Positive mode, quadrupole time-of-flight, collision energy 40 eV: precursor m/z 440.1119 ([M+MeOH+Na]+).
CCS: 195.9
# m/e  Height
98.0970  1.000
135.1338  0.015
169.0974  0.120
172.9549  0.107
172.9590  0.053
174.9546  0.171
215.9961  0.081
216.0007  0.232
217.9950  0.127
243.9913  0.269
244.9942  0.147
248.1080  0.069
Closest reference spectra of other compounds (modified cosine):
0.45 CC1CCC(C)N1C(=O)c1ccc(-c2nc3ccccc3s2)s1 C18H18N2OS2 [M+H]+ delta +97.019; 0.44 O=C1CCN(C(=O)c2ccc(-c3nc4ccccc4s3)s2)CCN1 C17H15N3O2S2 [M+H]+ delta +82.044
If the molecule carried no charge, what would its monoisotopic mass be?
385.0960
Molecular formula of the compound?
C17H21Cl2N3O3
What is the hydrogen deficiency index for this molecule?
8
Name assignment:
1-{2-[(2,3-dichlorophenyl)formamido]propanamido}cyclohexane-1-carboxamide
Top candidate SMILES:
CC(NC(=O)c1cccc(Cl)c1Cl)C(=O)NC1(C(N)=O)CCCCC1
